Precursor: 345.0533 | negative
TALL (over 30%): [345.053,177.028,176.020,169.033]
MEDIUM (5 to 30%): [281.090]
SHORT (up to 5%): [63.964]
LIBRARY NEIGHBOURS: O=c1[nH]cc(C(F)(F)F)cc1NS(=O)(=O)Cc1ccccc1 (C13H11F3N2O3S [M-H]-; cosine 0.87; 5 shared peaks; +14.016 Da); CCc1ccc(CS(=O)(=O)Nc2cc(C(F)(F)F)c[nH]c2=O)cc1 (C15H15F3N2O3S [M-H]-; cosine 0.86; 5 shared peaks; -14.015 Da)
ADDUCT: [M-H]-
FORMULA: C14H13F3N2O3S
PRECURSOR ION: C14H12F3N2O3S-
GROUPS: sulfonamide, benzene ring, pyridine, trifluoromethyl
SMILES: c1(C)cccc(CS(=O)(=O)Nc2cc(C(F)(F)F)c[nH]c2=O)c1
INSTRUMENT: Bruker timsTOF Pro 2
COLLISION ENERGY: 20 eV
CCS: 165.7
